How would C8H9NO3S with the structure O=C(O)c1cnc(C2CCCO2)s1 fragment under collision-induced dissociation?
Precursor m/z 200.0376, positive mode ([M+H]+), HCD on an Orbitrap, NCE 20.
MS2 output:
m/z (Th),rel_int
200.0375,100
182.0271,77
129.9957,9
71.0491,7
180.0115,6
170.0272,6
138.0372,4
156.0114,4
